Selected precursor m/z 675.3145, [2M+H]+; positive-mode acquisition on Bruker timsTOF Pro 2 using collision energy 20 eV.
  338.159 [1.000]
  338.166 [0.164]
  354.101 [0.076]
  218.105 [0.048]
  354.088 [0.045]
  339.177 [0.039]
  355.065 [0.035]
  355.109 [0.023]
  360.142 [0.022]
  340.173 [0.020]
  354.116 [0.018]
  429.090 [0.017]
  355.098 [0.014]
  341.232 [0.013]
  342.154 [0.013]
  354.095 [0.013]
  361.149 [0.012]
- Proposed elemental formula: C18H19N5O2
- Interpreted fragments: 338.159 C18H20N5O2+, 218.105 C10H12N5O+
- Can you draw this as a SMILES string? c1(O)cccc(C(C)NC(=O)Nc2cnn(Cc3ccccn3)c2)c1
